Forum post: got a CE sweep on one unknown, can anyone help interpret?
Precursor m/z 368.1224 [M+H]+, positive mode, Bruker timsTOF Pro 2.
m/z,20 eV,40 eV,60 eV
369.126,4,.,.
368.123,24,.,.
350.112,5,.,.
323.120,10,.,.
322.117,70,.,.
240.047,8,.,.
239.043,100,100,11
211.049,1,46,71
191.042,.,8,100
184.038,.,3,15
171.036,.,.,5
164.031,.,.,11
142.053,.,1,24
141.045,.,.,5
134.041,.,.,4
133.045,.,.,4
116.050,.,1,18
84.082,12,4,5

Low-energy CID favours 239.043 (C11H6F3N2O+), whereas high-energy CID favours 191.042 (C10H5F2N2+).
Formula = C17H16F3N3O3
Smiles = C(=O)(O)C1CCCCN1C(=O)c1cccc(-n2ccc(C(F)(F)F)n2)c1
Name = (2R)-1-{3-[3-(trifluoromethyl)-1H-pyrazol-1-yl]benzoyl}piperidine-2-carboxylic acid
